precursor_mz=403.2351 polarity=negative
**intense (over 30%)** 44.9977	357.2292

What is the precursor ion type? [M+HCOO]-
Formulas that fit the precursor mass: C20H30N4O2 (+0.1 ppm), C15H31ClN8 (+2.4 ppm), C18H35N2O3P (-4.6 ppm); 14 CHNOPSFCl formulas within 5 ppm
Molecular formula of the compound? C20H30N4O2
Exercise: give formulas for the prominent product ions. 357.2292 C20H29N4O2-
Compound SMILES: CN(C(=O)C1CC2(CCC2)C1)C1CCCN(C(=O)Cc2ccn[nH]2)CC1
Instrument: Orbitrap ID-X
Which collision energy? NCE 15%
